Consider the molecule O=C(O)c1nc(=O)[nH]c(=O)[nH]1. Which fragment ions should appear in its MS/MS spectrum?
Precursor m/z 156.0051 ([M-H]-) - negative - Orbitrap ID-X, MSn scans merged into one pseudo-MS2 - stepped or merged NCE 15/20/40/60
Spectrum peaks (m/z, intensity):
41.014   20
41.998   63 (CNO-)
68.025   9 (C2H2N3-)
85.004   3
112.015   100 (C3H2N3O2-)
156.005   9 (C4H2N3O4-)
